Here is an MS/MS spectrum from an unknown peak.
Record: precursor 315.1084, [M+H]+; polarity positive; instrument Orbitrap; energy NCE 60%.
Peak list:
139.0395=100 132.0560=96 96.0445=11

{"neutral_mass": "314.1015", "precursor_ion": "C15H15N4O4+", "fragments": "139.0395 C7H7O3+; 132.0560 C7H6N3+", "formula": "C15H14N4O4", "rdbe": "11", "groups": "amide; pyridine", "smiles": "Cc1cc(=O)c(OCC(=O)NCc2nnc3ccccn23)co1", "name": "2-[(6-methyl-4-oxo-4H-pyran-3-yl)oxy]-N-([1,2,4]triazolo[4,3-a]pyridin-3-ylmethyl)acetamide"}
